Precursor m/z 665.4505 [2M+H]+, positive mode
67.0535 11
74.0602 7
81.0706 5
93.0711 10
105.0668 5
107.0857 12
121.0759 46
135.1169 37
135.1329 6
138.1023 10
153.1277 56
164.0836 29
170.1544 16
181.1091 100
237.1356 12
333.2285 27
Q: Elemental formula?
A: C18H28N4O2
Q: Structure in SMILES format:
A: O=C(NC1CCc2[nH]ncc2C1)NC1CCOC2(CCCCC2)C1
Q: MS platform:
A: Bruker timsTOF Pro 2
Q: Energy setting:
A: 60 eV
Q: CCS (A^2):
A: 270.1
